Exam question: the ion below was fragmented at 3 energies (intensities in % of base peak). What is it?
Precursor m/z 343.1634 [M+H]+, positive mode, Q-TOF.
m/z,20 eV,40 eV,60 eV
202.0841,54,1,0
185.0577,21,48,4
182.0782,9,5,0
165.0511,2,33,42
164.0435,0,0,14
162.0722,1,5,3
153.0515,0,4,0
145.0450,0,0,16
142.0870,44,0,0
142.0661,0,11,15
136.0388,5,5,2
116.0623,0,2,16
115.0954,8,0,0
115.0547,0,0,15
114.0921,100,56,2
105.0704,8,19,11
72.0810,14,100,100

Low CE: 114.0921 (C6H12NO+) most intense. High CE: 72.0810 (C4H10N+) most intense.
FORMULA: C17H21F3N2O2
NAME: 2-acetamido-3-methyl-N-{2-[2-(trifluoromethyl)phenyl]cyclopropyl}butanamide
SMILES: CC(=O)NC(C(=O)NC1CC1c1ccccc1C(F)(F)F)C(C)C
